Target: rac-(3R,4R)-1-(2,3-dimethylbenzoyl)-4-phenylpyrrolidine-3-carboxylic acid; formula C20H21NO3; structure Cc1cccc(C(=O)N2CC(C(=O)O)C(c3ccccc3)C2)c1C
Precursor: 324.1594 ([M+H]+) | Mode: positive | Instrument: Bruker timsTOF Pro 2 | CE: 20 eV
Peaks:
105.070 : 3 C8H9+
133.065 : 100 C9H9O+
306.150 : 6 C20H20NO2+
324.160 : 63 C20H22NO3+
Collision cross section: 175.6
